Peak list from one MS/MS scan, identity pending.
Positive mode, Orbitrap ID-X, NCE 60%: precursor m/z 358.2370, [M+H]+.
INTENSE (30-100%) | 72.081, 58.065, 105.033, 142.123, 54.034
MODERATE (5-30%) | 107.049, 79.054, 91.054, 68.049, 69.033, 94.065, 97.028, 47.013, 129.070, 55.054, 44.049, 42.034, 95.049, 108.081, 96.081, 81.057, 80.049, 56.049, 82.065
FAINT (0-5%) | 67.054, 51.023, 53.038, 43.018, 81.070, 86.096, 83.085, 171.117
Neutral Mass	357.2304
Formula	C22H31NO3
Rdbe	8
Smiles	CCN(CC)CC#CCOC(=O)C(O)(c1ccccc1)C1CCCCC1
Name	oxybutynin
